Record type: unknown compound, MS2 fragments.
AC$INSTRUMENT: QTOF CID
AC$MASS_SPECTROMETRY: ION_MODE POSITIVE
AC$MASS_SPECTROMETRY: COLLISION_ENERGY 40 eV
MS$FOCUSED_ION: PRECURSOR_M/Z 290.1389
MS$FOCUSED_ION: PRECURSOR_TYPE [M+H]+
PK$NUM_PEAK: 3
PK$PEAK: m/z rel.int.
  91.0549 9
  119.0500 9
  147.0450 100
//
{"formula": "C16H19NO4", "smiles": "CC(CN(C(=O)c1ccc2c(c1)CCO2)C1CC1)C(=O)O"}
